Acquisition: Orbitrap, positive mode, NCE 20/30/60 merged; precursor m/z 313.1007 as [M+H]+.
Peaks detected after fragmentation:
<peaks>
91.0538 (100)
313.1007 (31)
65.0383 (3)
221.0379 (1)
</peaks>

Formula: C17H16N2O2S
Smiles: c1cccc(CN(C)S(=O)(=O)c2cccc3cccnc23)c1
